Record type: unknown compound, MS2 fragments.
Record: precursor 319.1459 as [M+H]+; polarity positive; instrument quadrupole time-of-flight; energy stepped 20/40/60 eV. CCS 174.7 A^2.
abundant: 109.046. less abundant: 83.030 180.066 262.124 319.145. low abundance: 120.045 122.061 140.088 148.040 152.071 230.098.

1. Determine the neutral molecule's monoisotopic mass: 318.1380
2. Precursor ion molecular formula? C17H20FN2O3+
3. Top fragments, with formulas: 180.066 C9H10NO3+, 140.088 C8H11FN+, 109.046 C7H6F+
4. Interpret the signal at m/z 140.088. C8H11FN+
5. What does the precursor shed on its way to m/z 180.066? C8H10FN
6. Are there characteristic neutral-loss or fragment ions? 109.046 = fluorobenzyl
7. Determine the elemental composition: C17H19FN2O3
8. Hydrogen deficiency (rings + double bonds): 9
9. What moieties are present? ester, amide, methoxy, benzene ring, aryl fluoride
10. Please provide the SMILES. COC(=O)c1c(C)[nH]c(C(=O)N(C)Cc2ccc(F)cc2)c1C
